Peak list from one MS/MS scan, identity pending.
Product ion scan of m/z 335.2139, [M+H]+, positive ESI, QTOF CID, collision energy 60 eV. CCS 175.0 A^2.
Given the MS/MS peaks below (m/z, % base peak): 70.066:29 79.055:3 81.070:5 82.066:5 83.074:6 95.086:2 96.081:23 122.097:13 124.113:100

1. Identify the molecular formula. C19H27FN2O2
2. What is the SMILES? Fc1ccc(OCC2CCCO2)c(NC2CCN3CCCC3C2)c1
